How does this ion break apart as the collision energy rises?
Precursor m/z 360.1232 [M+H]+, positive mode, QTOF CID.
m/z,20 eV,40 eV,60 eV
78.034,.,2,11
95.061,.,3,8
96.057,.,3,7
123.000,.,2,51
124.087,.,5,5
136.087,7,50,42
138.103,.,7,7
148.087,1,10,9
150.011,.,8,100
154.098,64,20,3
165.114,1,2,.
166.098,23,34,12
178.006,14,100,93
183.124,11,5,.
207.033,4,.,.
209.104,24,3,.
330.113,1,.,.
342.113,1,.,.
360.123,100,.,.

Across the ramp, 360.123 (C17H19ClN5O2+) is the base peak at the low end and 150.011 (C8H5ClN+) at the high end.
fragments	209.104 C9H13N4O2+; 183.124 C8H15N4O+; 178.006 C9H5ClNO+; 166.098 C8H12N3O+; 154.098 C7H12N3O+; 150.011 C8H5ClN+; 148.087 C8H10N3+; 136.087 C7H10N3+
formula	C17H18ClN5O2
smiles	Cc1nnc(C2OCCC2CNC(=O)c2[nH]c3ccccc3c2Cl)[nH]1
